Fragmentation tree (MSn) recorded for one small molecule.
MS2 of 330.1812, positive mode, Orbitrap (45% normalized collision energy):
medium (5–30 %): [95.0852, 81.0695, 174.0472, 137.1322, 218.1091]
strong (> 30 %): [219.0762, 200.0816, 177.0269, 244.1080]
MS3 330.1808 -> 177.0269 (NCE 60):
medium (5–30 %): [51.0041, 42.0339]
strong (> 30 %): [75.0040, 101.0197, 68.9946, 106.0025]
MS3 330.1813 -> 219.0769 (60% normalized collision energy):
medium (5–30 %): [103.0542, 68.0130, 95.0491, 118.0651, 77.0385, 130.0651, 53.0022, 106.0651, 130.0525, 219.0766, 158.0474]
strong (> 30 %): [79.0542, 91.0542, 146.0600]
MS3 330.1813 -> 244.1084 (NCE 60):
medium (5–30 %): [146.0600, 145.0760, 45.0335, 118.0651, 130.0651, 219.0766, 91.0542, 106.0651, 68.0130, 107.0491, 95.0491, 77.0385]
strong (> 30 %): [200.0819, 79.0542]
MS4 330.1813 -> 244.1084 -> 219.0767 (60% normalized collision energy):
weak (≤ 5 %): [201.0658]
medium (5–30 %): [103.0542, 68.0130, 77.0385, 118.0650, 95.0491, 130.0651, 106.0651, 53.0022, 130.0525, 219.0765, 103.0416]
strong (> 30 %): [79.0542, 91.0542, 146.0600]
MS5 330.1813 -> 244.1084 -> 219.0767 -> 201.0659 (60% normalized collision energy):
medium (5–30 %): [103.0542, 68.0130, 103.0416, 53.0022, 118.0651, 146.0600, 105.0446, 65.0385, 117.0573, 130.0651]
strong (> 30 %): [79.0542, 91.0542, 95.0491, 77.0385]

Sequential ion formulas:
C18H24N3O3+ -(C7H13N)-> C11H11N2O3+
C18H24N3O3+ -(C5H10O)-> C13H14N3O2+
{"adduct": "[M+H]+", "formula": "C18H23N3O3", "smiles": "CCC1(C)COCCN1C(=O)c1cc(=O)n(-c2ccc(C)cc2)[nH]1"}
